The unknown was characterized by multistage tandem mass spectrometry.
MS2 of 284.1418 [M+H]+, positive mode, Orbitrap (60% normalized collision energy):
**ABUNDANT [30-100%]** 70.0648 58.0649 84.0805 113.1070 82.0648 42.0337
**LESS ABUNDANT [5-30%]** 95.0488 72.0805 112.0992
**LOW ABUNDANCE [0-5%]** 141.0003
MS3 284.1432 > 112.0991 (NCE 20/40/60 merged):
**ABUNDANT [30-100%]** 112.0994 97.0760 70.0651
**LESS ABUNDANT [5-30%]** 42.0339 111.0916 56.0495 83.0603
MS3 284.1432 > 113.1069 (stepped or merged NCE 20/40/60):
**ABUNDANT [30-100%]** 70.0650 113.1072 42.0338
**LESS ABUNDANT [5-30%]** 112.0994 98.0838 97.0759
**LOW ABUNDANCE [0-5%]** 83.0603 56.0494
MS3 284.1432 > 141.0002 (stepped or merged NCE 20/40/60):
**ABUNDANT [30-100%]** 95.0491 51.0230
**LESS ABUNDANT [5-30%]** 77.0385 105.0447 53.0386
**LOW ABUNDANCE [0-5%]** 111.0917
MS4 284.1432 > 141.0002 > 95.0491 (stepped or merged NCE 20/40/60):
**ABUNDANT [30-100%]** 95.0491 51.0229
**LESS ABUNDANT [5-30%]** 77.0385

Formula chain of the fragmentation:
C13H22N3O2S+ -(C7H10NO2S)-> C6H12N2+
C13H22N3O2S+ -(C7H9NO2S)-> C6H13N2+
C13H22N3O2S+ -(C7H17N3)-> C6H5O2S+
{"formula": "C13H21N3O2S", "smiles": "CN1CCN(C)C(CNS(=O)(=O)c2ccccc2)C1"}
